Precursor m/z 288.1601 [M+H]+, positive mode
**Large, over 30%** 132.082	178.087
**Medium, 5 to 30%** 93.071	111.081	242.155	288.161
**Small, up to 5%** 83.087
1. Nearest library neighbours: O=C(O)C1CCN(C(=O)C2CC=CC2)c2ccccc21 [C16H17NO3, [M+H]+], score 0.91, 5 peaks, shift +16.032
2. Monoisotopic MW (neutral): 287.1521
3. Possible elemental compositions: C9H23ClFN5O2 (+1.4 ppm), C14H22FNO4 (-1.6 ppm), C17H21NO3 (+2.4 ppm), C7H19F2N7O3 (+3.8 ppm), C11H23F2NO5 (-5.6 ppm); 16 CHNOPSFCl formulas within 10 ppm
4. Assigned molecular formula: C17H21NO3
5. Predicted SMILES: O=C(O)C1CCN(C(=O)CCC2CCC2)c2ccccc21
6. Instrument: Bruker timsTOF Pro 2
7. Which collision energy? 20 eV
8. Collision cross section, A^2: 167.0
